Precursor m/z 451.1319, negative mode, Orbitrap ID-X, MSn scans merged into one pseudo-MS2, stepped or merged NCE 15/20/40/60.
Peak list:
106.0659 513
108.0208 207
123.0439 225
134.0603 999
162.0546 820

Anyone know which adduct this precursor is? [M+HCOO]-. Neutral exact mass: 406.1351. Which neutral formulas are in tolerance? C19H18N8OS (+3.1 ppm), C23H22N2O3S (-3.5 ppm), C15H30Cl2FN2O3P (-4.5 ppm), C26H18N2O3 (+4.8 ppm), C18H25F2O6P (-4.9 ppm); 90 CHNOPSFCl formulas within 5 ppm. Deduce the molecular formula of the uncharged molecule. C23H22N2O3S. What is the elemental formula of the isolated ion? C24H23N2O5S-. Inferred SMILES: COc1ccccc1OCC(=O)N(C)C(c1cccs1)c1c[nH]c2ccccc12.
